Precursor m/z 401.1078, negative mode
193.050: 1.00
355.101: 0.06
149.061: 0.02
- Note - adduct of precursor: [M+HCOO]-
- Provide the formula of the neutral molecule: C16H20O9
- What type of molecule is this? Carbohydrates and carbohydrate conjugates
- Write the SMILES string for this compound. COc1ccc(C=CC(=O)O)c(OC2OC(CO)C(O)C(O)C2O)c1
- Natural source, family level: Asteraceae
- MS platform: Orbitrap ID-X
- CE: 20% (normalized)
